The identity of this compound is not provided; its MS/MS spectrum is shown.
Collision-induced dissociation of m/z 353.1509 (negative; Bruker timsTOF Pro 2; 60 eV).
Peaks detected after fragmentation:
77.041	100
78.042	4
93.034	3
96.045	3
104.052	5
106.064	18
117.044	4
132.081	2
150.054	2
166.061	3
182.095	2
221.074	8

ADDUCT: [M-H]-
FORMULA: C20H22N2O4
SMILES: CN(c1ccccc1)c1ccccc1C(=O)N1CCOC(CC(=O)O)C1
